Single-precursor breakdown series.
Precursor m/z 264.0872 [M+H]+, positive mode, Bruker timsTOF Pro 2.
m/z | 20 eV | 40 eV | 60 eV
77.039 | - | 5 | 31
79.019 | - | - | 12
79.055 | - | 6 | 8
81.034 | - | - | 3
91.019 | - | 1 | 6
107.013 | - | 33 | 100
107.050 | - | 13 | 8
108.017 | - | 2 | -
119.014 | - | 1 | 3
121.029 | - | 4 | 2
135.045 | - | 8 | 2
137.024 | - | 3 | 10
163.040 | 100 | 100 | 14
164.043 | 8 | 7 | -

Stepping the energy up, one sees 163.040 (C9H7O3+) lose its lead to 107.013 (C6H3O2+).
Q: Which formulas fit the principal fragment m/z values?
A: 163.040 C9H7O3+, 107.050 C7H7O+, 107.013 C6H3O2+, 79.019 C5H3O+, 77.039 C6H5+
Q: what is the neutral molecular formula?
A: C13H13NO5
Q: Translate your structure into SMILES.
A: O=C(NC1(C(=O)O)CC1)c1cccc2c1OCCO2
Q: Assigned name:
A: 1-(2,3-dihydro-1,4-benzodioxine-5-amido)cyclopropane-1-carboxylic acid
